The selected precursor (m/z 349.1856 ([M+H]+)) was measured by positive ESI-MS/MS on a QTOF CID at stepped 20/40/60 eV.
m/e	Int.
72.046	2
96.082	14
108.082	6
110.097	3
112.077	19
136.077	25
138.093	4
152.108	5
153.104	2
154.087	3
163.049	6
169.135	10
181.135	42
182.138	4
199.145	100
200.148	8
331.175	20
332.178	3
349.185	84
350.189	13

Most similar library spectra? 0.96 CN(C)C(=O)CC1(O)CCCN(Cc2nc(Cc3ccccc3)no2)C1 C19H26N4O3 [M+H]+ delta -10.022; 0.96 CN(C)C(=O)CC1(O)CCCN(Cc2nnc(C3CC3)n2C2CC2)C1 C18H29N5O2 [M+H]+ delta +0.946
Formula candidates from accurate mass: C18H25FN4S (-0.2 ppm), C12H24F4N4O3 (-0.4 ppm), C19H31Cl2F (-1.0 ppm), C17H32O3S2 (-2.8 ppm), C15H23F3N4O2 (+2.9 ppm); 43 CHNOPSFCl formulas within 10 ppm
Q: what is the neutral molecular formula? C15H23F3N4O2
Give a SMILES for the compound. FC(F)(F)Cn1ccnc1CN1CCCC(O)(CC(=O)N(C)C)C1
